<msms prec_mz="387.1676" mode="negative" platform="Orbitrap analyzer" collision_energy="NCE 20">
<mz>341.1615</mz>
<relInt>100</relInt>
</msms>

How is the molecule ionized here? [M+HCOO]-. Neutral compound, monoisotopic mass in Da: 342.1692. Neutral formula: C18H22N4O3. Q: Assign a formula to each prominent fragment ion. 341.1615 C18H21N4O3-.
